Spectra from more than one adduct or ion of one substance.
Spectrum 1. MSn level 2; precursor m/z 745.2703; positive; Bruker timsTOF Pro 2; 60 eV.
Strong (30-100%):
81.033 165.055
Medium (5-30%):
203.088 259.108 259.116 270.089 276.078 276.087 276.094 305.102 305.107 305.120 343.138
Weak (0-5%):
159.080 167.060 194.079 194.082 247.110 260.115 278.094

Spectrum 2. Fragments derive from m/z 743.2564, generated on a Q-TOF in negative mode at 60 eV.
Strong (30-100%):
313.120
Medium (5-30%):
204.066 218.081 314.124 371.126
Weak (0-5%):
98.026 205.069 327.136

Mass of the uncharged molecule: 372.1315 from 745.2703 as [2M+H]+; 372.1318 from 743.2564 as [2M-H]-.
Formula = C19H20N2O6
Fragments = from the [2M+H]+ precursor, 276.087 C14H14NO5+; 259.108 C14H15N2O3+; 167.060 C11H7N2+; 165.055 C9H9O3+; 81.033 C5H5O+
Smiles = O=C(O)COc1cccc(CNC(=O)C2CC(=O)N(Cc3ccco3)C2)c1
